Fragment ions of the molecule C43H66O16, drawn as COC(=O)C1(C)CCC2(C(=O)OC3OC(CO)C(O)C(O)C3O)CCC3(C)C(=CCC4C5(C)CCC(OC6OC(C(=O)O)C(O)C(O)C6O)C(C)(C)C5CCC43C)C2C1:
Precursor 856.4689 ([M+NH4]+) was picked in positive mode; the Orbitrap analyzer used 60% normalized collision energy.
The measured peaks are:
173.133 100
187.148 94
95.085 59
121.101 55
159.117 47
107.085 44
131.086 38
93.070 38
145.101 36
105.070 35
119.086 35
185.133 35
